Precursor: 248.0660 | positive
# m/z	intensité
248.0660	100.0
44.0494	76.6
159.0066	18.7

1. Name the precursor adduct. [M+H-H2O]+
2. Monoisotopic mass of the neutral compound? 265.0685
3. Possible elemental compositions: C12H12FN3OS (+2.9 ppm), C10H17FNO2PS (-3.3 ppm), C11H17ClFNOS (-4.0 ppm); 12 CHNOPSFCl formulas within 5 ppm
4. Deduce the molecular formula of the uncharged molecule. C12H12FN3OS
5. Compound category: Azoles / Thiazoles
6. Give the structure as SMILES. NCCNC(=O)c1ncsc1-c1cccc(F)c1
7. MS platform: Orbitrap ID-X
8. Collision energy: stepped or merged NCE 20/45/60
